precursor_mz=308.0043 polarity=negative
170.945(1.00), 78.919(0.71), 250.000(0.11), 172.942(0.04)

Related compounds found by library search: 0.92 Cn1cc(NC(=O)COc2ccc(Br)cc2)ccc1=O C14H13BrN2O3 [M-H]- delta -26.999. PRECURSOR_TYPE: [M-H]-. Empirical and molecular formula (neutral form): C12H12BrN3O2. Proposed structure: Cc1cc(NC(=O)COc2ccc(Br)cc2)[nH]n1. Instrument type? Bruker timsTOF Pro 2. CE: 40 eV. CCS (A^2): 164.7.
